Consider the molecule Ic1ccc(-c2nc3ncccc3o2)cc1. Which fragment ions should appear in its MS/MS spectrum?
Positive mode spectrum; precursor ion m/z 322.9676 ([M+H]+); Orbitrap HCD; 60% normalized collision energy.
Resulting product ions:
high: 168.0680 [C11H8N2+],196.0630 [C12H8N2O+]. mid: 79.0414,141.0571,195.0551 [C12H7N2O+],322.9676 [C12H8IN2O+]. low: 93.0207,95.0363.
